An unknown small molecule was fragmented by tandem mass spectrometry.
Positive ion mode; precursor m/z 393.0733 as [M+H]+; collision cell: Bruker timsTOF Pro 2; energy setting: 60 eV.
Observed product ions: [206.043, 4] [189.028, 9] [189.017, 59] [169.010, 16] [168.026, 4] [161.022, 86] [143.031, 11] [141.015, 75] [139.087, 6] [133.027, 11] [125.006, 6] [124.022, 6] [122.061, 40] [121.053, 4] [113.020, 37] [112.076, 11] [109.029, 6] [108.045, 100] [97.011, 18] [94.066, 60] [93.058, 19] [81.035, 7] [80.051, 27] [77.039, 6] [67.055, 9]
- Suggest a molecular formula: C15H15F3N2O5S
- Any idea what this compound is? 2-[3-hydroxy-4-(trifluoromethyl)benzoyl]-5,5-dioxo-5lambda6-thia-2-azaspiro[3.4]octane-8-carboxamide
- Proposed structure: NC(=O)C1CCS(=O)(=O)C12CN(C(=O)c1ccc(C(F)(F)F)c(O)c1)C2
